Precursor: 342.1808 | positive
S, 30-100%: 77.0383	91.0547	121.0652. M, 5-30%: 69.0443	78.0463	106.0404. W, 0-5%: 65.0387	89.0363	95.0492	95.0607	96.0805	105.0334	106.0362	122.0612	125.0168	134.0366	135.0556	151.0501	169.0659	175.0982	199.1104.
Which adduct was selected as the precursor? [M+H-H2O]+
What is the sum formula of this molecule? C19H25N3O4
Q: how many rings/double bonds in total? 9
Putative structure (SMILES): COc1cccc(COCC(=O)NC2CC(Cn3cccn3)CC2O)c1
Structure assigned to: rac-N-[(1R,2R)-2-hydroxy-4-[(1H-pyrazol-1-yl)methyl]cyclopentyl]-2-[(3-methoxyphenyl)methoxy]acetamide
Instrument: Bruker timsTOF Pro 2
Collision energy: 60 eV
Collision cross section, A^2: 178.7
